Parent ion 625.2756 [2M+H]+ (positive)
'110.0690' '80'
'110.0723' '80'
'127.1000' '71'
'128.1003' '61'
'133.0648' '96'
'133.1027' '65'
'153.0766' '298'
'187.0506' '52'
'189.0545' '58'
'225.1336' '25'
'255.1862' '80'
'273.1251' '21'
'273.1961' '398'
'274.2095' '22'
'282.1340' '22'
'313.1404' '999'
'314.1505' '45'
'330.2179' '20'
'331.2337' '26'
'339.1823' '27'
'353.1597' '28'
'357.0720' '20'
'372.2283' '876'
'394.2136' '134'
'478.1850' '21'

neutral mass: 312.1335
formula: C15H16N6O2
precursor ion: C30H33N12O4+
fragments: 313.1404 C15H17N6O2+, 187.0506 C10H7N2O2+, 153.0766 C6H9N4O+, 110.0723 C5H8N3+
smiles: CCn1cnnc1CNC(=O)Nc1cc(-c2ccccc2)on1
instrument: Bruker timsTOF Pro 2
collision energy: stepped 20/40/60 eV
ccs: 241.1
